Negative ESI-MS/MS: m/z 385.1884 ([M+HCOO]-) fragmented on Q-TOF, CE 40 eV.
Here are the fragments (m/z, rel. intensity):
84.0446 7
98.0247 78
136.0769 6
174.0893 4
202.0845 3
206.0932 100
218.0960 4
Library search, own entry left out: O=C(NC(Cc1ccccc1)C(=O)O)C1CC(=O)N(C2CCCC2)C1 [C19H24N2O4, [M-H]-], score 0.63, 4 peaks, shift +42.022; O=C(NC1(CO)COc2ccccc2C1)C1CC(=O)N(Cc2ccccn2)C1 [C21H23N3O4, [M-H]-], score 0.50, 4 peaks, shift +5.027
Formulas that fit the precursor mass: C19H24N4O2 (+0.8 ppm), C19H32OS2 (+2.2 ppm), C14H25ClN8 (+3.3 ppm), C9H25FN10OS (-4.6 ppm), C14H30FN2O4P (-7.4 ppm); 38 CHNOPSFCl formulas within 10 ppm
Chemical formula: C19H24N4O2
Candidate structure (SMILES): c1(C)ccc(CN2CC(C(=O)NCc3cnn(CC)c3)CC2=O)cc1
